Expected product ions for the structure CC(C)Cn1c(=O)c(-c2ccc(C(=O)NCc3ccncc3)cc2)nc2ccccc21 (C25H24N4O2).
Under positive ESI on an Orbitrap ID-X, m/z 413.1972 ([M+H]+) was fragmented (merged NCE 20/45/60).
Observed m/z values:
strong (>30%): 249.066 [C15H9N2O2+] 357.134 [C21H17N4O2+] 413.197 [C25H25N4O2+]
medium (5-30%): 92.049 [C6H6N+] 221.071 [C14H9N2O+] 223.087 [C14H11N2O+] 305.129 [C19H17N2O2+]
weak (<5%): 57.070 [C4H9+] 205.076 [C14H9N2+] 220.063 [C14H8N2O+] 241.097
